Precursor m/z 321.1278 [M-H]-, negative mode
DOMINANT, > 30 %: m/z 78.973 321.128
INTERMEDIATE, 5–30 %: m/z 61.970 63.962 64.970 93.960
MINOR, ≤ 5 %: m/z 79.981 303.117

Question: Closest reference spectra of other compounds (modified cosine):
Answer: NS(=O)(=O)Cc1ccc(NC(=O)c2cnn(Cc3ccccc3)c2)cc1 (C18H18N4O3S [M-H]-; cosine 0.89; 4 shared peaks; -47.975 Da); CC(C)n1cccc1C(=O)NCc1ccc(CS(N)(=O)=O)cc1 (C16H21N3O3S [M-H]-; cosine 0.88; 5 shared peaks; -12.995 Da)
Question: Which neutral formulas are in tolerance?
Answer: C16H22N2O3S (-0.1 ppm), C19H18F4 (+1.9 ppm), C10H23N6O2PS (+3.1 ppm), C9H16F6N6 (+3.1 ppm); 21 CHNOPSFCl formulas within 5 ppm
Question: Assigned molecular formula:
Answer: C16H22N2O3S
Question: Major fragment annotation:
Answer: 303.117 C16H19N2O2S-, 78.973 HNO2S-, 64.970 HO2S-, 63.962 O2S-, 61.970 NOS-
Question: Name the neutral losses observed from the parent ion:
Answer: H2O (water) to 303.117
Question: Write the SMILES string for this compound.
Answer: c1ccc(CS(N)(=O)=O)cc1C(=O)NC1CC12CCCCC2
Question: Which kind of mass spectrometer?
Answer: Orbitrap ID-X
Question: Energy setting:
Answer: stepped or merged NCE 20/30/45/60
